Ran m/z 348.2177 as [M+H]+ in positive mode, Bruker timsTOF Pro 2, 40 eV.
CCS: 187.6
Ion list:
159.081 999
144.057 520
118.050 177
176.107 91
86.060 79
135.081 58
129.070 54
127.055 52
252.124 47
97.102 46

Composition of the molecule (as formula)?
C20H29NO4
Write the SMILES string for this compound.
COc1cccc(C2CC(O)CN2C(=O)COC2CCC(C)CC2)c1
Any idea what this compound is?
1-[4-hydroxy-2-(3-methoxyphenyl)pyrrolidin-1-yl]-2-[(4-methylcyclohexyl)oxy]ethan-1-one
